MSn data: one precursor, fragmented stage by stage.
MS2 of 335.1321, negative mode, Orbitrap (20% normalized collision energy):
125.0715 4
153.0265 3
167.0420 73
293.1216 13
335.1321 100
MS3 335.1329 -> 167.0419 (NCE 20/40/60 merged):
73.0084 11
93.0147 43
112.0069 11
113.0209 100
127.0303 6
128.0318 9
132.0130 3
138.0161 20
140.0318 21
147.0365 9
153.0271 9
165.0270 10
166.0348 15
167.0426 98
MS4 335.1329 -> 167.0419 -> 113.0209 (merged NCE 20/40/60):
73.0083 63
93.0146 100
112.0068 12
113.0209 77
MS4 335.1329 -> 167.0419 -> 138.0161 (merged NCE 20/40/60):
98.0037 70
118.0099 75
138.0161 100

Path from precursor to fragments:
C16H17F2N4O2- -(C8H12N2O2)-> C8H5F2N2- -(C2H2N2)-> C6H3F2-
C16H17F2N4O2- -(C8H12N2O2)-> C8H5F2N2- -(CH3N)-> C7H2F2N-
The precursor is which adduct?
[M-H]-
Formula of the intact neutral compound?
C16H18F2N4O2
Structure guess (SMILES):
CC(=O)N1CCC(NC(=O)Cn2cnc3cc(F)c(F)cc32)CC1
